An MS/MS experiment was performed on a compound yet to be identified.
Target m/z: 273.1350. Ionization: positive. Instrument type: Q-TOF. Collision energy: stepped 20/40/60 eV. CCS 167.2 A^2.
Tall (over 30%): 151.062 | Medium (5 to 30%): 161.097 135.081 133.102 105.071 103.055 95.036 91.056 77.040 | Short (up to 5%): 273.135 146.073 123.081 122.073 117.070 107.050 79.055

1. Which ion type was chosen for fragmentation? [M+H]+
2. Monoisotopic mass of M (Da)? 272.1273
3. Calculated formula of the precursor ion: C14H17N4O2+
4. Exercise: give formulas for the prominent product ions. 161.097 C11H13O+; 151.062 C6H7N4O+; 135.081 C9H11O+; 105.071 C8H9+; 95.036 C3H3N4+
5. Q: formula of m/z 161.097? C11H13O+
6. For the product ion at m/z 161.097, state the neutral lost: C3H4N4O
7. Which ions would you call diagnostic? 77.040 = phenyl
8. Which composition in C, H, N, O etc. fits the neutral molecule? C14H16N4O2
9. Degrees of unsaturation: 9
10. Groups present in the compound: alcohol, nitrile, benzene ring
11. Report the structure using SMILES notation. Cc1cc(C)cc(OCC(O)Cn2cnc(C#N)n2)c1
